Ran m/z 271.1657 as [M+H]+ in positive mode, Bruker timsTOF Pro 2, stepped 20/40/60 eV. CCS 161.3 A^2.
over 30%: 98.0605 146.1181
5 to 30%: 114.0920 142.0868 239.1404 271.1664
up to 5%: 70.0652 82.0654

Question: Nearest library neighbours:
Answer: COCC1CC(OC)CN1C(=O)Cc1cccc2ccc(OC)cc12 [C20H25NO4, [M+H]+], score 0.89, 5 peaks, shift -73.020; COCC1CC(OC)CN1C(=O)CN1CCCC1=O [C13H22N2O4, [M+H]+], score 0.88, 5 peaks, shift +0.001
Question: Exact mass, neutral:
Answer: 270.1580
Question: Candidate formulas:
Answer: C13H22N2O4 (+1.7 ppm), C10H23FN2O5 (-2.5 ppm), C7H23N6O3P (+5.5 ppm), C13H25ClF2O (+8.2 ppm); 13 CHNOPSFCl formulas within 10 ppm
Question: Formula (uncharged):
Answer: C13H22N2O4
Question: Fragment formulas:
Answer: 146.1181 C7H16NO2+; 114.0920 C6H12NO+; 98.0605 C5H8NO+
Question: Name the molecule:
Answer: 5-[(2S,4S)-4-methoxy-2-(methoxymethyl)pyrrolidine-1-carbonyl]-1-methylpyrrolidin-2-one
Question: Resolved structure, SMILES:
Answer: C1CC(C(=O)N2CC(OC)CC2COC)N(C)C1=O
